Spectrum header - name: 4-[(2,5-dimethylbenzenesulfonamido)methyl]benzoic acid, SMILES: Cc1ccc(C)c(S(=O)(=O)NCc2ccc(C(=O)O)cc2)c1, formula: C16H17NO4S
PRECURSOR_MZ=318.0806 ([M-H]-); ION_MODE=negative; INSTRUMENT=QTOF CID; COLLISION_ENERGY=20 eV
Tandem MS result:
[318.0825] 100; [274.0910] 74; [170.0288] 47; [169.0326] 25; [184.0439] 15; [183.0358] 12; [168.0238] 11; [64.9704] 3; [171.0474] 2
